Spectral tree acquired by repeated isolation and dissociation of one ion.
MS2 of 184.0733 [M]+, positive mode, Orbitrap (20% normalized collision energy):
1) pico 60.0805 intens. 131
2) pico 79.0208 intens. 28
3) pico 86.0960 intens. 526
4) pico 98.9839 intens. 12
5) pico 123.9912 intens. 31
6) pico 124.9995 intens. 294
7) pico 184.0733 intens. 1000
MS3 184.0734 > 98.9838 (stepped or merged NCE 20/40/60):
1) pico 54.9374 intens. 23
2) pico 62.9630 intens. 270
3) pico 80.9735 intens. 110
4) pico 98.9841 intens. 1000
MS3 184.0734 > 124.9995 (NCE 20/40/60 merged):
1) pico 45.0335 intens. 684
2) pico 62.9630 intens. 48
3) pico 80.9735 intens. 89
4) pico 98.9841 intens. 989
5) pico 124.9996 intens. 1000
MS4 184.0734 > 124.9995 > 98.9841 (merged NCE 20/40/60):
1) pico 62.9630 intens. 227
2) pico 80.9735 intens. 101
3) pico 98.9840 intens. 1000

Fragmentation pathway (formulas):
C5H15NO4P+ -(C5H11N)-> H4O4P+
C5H15NO4P+ -(C3H9N)-> C2H6O4P+ -(C2H2)-> H4O4P+
Question: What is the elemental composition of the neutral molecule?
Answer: C5H15NO4P+
Question: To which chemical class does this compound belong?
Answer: Organonitrogen compounds
Question: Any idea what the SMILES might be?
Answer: C(C[N+](C)(C)C)OP(=O)(O)O
Question: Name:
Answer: phosphocholine
Question: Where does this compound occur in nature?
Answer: Homo sapiens, Caenorhabditis elegans
